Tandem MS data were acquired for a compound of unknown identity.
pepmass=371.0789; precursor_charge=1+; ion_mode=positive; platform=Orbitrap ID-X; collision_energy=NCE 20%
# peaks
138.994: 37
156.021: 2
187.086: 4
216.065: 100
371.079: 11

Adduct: [M+H]+
Formula: C19H15ClN2O4
Groups: carboxylic acid, amide, benzene ring, pyridine, aryl chloride
Smiles: O=C(NC(Cc1cc(=O)[nH]c2ccccc12)C(=O)O)c1ccc(Cl)cc1
Name: rebamipide
